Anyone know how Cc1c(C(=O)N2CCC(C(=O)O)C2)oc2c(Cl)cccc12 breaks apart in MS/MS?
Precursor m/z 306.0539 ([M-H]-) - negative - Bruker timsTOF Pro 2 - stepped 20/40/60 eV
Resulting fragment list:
mz:
137.017 165.011 262.064 306.054
Int.:
18 100 29 68
label:
[C8H6Cl-] [C9H6ClO-] [C14H13ClNO2-] [C15H13ClNO4-]
